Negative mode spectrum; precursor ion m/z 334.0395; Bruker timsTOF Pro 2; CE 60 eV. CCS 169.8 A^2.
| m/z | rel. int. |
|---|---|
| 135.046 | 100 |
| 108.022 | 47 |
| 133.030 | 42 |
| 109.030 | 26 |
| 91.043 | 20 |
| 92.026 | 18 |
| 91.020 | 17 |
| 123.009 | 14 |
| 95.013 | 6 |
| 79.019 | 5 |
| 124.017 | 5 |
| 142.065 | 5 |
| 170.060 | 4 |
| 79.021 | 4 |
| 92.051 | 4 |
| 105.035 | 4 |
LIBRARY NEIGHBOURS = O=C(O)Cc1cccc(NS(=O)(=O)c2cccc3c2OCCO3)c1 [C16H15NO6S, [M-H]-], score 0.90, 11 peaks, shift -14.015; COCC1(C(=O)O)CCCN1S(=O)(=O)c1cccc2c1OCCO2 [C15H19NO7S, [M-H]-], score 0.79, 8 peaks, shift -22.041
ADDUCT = [M-H]-
FORMULA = C15H13NO6S
RDBE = 10
SMILES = O=C(O)c1cccc(NS(=O)(=O)c2cccc3c2OCCO3)c1
NAME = 3-(2,3-dihydro-1,4-benzodioxine-5-sulfonamido)benzoic acid
